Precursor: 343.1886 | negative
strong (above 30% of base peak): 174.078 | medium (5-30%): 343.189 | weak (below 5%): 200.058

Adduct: [M-H]-
Candidate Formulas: C17H24N6O2 (-0.6 ppm), C19H27F3O2 (-1.3 ppm), C9H26ClFN10O (-1.4 ppm), C14H30F2N2O3S (+3.9 ppm); 16 CHNOPSFCl formulas within 5 ppm
Formula: C17H24N6O2
Smiles: COCCC1(NC(=O)NCc2nc(-c3ccccn3)n[nH]2)CCCC1
Instrument: Orbitrap ID-X
Collision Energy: 20% (normalized)
